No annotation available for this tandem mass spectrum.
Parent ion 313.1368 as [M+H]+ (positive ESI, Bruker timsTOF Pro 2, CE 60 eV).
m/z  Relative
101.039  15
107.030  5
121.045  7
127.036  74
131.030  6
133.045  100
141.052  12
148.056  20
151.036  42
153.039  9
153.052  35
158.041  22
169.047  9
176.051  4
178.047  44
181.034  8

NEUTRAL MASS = 312.1285
PRECURSOR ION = C15H19F2N2O3+
FRAGMENTS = 178.047 C10H6F2N+, 151.036 C9H5F2+, 127.036 C7H5F2+
FORMULA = C15H18F2N2O3
RDBE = 7
GROUPS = ester, methoxy, urea, benzene ring, aryl fluoride
SMILES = COC(=O)CCCNC(=O)N1CCc2c(F)ccc(F)c2C1
